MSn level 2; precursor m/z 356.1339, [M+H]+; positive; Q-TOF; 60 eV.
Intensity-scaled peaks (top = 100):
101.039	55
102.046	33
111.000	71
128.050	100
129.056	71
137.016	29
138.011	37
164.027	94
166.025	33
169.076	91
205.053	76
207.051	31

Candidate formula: C17H20ClF2N3O. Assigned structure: Cc1nn(-c2ccccc2Cl)cc1CN1CCC(O)(C(F)F)CC1.
